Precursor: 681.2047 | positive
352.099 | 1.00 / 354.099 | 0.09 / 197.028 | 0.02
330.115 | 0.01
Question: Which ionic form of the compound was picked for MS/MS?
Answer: [2M+Na]+
Question: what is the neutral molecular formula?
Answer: C18H19NO3S
Question: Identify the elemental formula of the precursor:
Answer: C36H38N2NaO6S2+
Question: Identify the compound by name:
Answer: N-(2,3-dihydro-1H-inden-5-yl)-2-(ethanesulfonyl)benzamide
Question: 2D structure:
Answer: CCS(=O)(=O)c1ccccc1C(=O)Nc1ccc2c(c1)CCC2
Question: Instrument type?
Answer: Bruker timsTOF Pro 2
Question: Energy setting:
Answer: 20/40/60 eV combined
Question: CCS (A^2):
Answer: 250.9
